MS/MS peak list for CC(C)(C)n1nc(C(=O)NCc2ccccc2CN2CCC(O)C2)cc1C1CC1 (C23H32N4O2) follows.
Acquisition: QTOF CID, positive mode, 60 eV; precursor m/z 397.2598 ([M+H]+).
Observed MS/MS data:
77.0389: 19% "C6H5+", 79.0545: 2% "C6H7+", 91.0546: 3% "C7H7+", 93.0703: 5% "C7H9+", 103.0545: 3% "C8H7+", 105.0702: 25% "C8H9+", 118.0654: 5% "C8H8N+", 120.0811: 25% "C8H10N+", 135.0558: 100% "C7H7N2O+", 146.0601: 5% "C9H8NO+", 190.1230: 4% "C12H16NO+"
Ion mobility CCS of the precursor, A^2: 205.7
